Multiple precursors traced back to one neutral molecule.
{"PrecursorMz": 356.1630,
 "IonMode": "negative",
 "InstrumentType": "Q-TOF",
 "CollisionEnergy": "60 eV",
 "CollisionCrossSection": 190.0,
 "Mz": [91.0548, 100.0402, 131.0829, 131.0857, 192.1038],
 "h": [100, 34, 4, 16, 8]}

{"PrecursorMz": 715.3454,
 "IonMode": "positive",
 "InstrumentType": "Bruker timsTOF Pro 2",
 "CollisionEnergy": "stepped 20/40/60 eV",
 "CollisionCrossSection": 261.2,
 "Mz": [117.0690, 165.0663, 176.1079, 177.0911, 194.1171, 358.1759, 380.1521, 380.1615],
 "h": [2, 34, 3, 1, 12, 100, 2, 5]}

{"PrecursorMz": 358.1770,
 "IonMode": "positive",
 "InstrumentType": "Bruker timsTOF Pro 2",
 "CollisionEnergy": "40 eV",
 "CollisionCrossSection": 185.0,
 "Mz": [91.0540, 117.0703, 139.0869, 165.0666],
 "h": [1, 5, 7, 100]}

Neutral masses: 357.1703 from 356.1630 as [M-H]-; 357.1691 from 715.3454 as [2M+H]+; 357.1697 from 358.1770 as [M+H]+.
1. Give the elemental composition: C19H23N3O4
2. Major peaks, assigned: from the [M-H]- precursor, 192.1038 C11H14NO2-, 131.0857 C10H11-, 131.0829 C5H11N2O2-, 100.0402 C4H6NO2-, 91.0548 C7H7-
3. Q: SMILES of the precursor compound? Cc1cc(=O)n(C)cc1NC(=O)NC(CCC(=O)O)Cc1ccccc1
